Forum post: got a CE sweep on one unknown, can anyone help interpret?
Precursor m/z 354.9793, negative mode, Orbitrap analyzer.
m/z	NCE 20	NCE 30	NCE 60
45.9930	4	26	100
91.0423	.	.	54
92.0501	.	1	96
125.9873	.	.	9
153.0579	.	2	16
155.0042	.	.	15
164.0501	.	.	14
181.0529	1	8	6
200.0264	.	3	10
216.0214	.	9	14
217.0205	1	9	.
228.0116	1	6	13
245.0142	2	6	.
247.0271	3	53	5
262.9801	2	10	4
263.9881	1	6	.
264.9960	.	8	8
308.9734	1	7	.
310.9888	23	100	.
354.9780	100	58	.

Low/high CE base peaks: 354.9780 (C13H8ClN2O6S-) / 45.9930 (NO2-).
ADDUCT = [M-H]-
FORMULA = C13H9ClN2O6S
SMILES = O=C(O)c1ccccc1NS(=O)(=O)c1ccc(Cl)c([N+](=O)[O-])c1
